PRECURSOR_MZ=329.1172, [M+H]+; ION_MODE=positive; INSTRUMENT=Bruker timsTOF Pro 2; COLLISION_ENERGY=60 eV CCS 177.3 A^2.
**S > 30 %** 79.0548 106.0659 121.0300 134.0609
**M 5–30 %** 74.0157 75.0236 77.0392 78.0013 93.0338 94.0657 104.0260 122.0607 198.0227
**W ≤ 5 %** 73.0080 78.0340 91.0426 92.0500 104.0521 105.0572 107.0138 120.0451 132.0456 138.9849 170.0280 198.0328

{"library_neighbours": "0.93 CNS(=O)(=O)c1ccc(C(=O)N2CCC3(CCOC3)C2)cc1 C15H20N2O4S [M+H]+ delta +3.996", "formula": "C14H20N2O5S", "smiles": "C(=O)(c1ccc(S(=O)(=O)NC)cc1)N1CCOC(COC)C1", "name": "4-[2-(methoxymethyl)morpholine-4-carbonyl]-N-methylbenzene-1-sulfonamide"}
